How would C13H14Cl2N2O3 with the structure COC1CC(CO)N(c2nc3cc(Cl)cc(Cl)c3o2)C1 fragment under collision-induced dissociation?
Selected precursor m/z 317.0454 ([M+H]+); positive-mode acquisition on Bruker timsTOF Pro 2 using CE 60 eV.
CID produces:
- DOMINANT (> 30 %): 132.9612 157.9567 [C6H2Cl2N+] 187.9667 [C7H4Cl2NO+] 199.9671 [C8H4Cl2NO+] 200.9715 201.9732 214.9786 [C8H5Cl2N2O+] 226.9783 [C9H5Cl2N2O+]
